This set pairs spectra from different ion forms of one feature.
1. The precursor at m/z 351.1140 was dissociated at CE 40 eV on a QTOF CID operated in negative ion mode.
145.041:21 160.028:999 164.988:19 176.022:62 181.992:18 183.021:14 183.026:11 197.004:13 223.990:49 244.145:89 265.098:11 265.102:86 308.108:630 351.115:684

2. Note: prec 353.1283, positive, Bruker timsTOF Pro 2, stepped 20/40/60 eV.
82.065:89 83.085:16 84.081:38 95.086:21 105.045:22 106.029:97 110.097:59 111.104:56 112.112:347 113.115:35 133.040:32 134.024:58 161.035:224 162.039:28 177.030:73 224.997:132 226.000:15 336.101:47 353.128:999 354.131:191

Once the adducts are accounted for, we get 352.1213 from 351.1140 as [M-H]-; 352.1210 from 353.1283 as [M+H]+.
What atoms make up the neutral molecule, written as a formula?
C15H20N4O4S
What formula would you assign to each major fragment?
from the [M+H]+ precursor, 224.997 C8H5N2O4S+; 161.035 C8H5N2O2+; 112.112 C7H14N+; 110.097 C7H12N+; 82.065 C5H8N+
Which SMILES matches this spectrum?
O=c1[nH]c(=O)c2cc(S(=O)(=O)NCCC3CCCNC3)ccc2[nH]1
